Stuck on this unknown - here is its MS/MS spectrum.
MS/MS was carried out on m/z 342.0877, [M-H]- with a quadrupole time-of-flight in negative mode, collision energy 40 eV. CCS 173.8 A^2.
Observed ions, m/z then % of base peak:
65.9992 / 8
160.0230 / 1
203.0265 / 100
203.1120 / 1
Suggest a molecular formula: C15H13F4N3O2
Any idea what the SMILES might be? O=C(Cc1nc2cc(F)ccc2c(=O)[nH]1)N(CC(F)(F)F)C1CC1
Record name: N-cyclopropyl-2-(7-fluoro-4-oxo-3,4-dihydroquinazolin-2-yl)-N-(2,2,2-trifluoroethyl)acetamide
